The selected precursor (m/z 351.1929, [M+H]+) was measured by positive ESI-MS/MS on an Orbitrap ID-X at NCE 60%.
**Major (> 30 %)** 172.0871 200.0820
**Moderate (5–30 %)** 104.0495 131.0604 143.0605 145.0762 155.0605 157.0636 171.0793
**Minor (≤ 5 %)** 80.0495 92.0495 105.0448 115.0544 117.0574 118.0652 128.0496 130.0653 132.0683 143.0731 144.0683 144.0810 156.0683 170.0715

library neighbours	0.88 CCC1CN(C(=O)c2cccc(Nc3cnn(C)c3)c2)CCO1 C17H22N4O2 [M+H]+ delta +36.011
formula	C19H22N6O
fragments	200.0820 C11H10N3O+; 172.0871 C10H10N3+; 157.0636 C9H7N3+
smiles	Cn1ccc(Nc2ccc(C(=O)N3CCC(c4ncc[nH]4)CC3)cc2)n1
